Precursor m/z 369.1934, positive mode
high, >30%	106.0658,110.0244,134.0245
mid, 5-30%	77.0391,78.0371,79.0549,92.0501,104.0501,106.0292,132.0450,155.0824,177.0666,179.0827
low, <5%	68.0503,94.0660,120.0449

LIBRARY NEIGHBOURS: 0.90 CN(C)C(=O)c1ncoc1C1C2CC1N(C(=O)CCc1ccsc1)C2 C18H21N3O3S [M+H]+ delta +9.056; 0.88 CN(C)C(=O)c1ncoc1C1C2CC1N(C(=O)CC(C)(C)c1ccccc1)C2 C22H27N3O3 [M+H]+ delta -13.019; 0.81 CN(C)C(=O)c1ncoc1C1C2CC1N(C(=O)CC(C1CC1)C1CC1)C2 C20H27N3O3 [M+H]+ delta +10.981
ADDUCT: [M+H]+
NEUTRAL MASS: 368.1848
FORMULA: C20H24N4O3
PRECURSOR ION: C20H25N4O3+
FRAGMENTS: 179.0827 C9H11N2O2+, 177.0666 C9H9N2O2+, 134.0245 C7H4NO2+, 110.0244 C5H4NO2+, 106.0658 C7H8N+, 106.0292 C6H4NO+, 79.0549 C6H7+, 77.0391 C6H5+
SMILES: CN(C)C(=O)c1ncoc1C1C2CC1N(C(=O)CCNc1ccccc1)C2
INSTRUMENT: Bruker timsTOF Pro 2
COLLISION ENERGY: 60 eV
CCS: 182.4
